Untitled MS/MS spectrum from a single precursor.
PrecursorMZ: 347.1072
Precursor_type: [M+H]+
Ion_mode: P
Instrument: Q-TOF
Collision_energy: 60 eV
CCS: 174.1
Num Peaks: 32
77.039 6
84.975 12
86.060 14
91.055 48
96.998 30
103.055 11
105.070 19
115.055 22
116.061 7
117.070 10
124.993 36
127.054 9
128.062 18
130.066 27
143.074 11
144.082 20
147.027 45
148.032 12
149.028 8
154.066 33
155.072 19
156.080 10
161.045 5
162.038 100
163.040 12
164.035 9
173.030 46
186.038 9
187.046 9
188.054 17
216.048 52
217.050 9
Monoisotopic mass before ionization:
346.0987
Write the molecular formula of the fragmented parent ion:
C17H19N2O4S+
Which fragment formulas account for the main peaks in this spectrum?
216.048 C12H10NOS+; 188.054 C11H10NS+; 124.993 C5H3NOS+; 105.070 C8H9+; 103.055 C8H7+; 96.998 C4H3NS+; 91.055 C7H7+; 86.060 C4H8NO+
Which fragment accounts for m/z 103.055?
C8H7+
How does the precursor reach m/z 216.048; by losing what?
C5H9NO3
Which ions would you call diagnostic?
91.055 = benzyl/tropylium; 77.039 = phenyl
Identify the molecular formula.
C17H18N2O4S
In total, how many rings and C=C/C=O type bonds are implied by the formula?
10
Functional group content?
carboxylic acid; amide; benzene ring; morpholine; thiazole
SMILES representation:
O=C(O)C1COCCN1C(=O)c1csc(CCc2ccccc2)n1
